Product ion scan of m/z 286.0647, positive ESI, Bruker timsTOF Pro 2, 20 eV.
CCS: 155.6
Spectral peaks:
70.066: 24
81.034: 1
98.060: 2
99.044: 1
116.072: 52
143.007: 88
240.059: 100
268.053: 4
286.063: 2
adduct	[M+H]+
candidate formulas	C12H5F2N7 (-0.1 ppm), C13H13ClFNO3 (+2.2 ppm), C9H12ClN7S (+3.8 ppm), C16H12ClNO2 (+6.2 ppm), C7H13F5NO3P (+7.4 ppm); 42 CHNOPSFCl formulas within 10 ppm
formula	C13H13ClFNO3
fragments	240.059 C12H12ClFNO+, 143.007 C7H5ClF+, 116.072 C5H10NO2+
rdbe	7
groups	carboxylic acid; amide; benzene ring; aryl fluoride; aryl chloride
name	1-[2-(2-chloro-6-fluorophenyl)acetamido]cyclobutane-1-carboxylic acid
smiles	O=C(Cc1c(F)cccc1Cl)NC1(C(=O)O)CCC1
